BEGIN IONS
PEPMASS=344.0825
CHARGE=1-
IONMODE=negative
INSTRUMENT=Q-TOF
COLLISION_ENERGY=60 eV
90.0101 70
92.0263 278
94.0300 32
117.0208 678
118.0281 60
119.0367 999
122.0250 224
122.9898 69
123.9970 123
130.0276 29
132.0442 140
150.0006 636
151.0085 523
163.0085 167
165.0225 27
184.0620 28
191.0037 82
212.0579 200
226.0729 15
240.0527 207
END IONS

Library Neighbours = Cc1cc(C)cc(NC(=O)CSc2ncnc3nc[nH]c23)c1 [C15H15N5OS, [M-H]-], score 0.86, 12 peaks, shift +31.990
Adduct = [M-H]-
Neutral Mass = 345.0896
Candidate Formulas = C15H15N5O3S (+0.6 ppm), C13H20N3O4PS (-4.2 ppm), C15H15F4N3S (-7.3 ppm), C13H20ClF3NO2P (+7.4 ppm); 85 CHNOPSFCl formulas within 10 ppm
Formula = C15H15N5O3S
Smiles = COc1ccc(NC(=O)CSc2ncnc3[nH]cnc23)cc1OC
Name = N-(3,4-dimethoxyphenyl)-2-(9H-purin-6-ylsulfanyl)acetamide
